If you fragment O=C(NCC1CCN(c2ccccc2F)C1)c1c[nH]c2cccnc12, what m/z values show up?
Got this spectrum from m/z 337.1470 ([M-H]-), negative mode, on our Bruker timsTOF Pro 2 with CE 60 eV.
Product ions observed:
abundant (above 30% of base peak): 117.0465. less abundant (5-30%): 142.0415 116.0385. low abundance (below 5%): 144.0323.
